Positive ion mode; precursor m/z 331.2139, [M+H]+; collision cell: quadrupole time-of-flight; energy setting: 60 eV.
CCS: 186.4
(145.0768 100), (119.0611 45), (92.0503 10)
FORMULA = C18H26N4O2
PRECURSOR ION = C18H27N4O2+
FRAGMENTS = 145.0768 C9H9N2+, 119.0611 C7H7N2+, 92.0503 C6H6N+
GROUPS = urea; pyridine; morpholine; imidazole
SMILES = Cc1ccn2cc(CNC(=O)N3CC(C)(C)OC(C)(C)C3)nc2c1
